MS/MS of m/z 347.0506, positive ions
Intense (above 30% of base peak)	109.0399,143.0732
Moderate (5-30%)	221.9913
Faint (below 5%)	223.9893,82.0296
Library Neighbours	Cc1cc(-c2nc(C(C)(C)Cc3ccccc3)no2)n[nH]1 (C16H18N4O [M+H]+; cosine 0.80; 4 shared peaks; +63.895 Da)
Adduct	[M+H]+
Formula	C15H15BrN4O
Smiles	Cc1[nH]ncc1C(=O)NCCc1c[nH]c2ccc(Br)cc12
Name	N-[2-(5-bromo-1H-indol-3-yl)ethyl]-5-methyl-1H-pyrazole-4-carboxamide
Instrument	Bruker timsTOF Pro 2
Collision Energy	40 eV
Ccs	170.8
